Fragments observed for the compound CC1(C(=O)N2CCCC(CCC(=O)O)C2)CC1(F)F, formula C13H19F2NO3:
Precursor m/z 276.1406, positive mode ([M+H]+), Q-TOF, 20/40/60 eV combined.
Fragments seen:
MODERATE: 214.104, 238.124, 176.108, 140.108 | MAJOR: 218.118, 190.124, 91.038, 276.141, 258.131, 142.068, 119.031, 96.082
